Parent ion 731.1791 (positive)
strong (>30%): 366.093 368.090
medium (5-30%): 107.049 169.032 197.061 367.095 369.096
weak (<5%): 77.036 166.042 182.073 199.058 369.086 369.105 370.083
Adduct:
[2M+H]+
Q: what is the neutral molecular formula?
C18H20ClNO3S
Looking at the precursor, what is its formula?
C36H41Cl2N2O6S2+
Major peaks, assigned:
366.093 C18H21ClNO3S+; 169.032 C8H9O2S+; 107.049 C7H7O+
Tentative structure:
CS(=O)(=O)c1ccc(CN2CCOC(c3ccc(Cl)cc3)C2)cc1
Instrument:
Bruker timsTOF Pro 2
Collision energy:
20/40/60 eV combined
CCS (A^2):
252.8
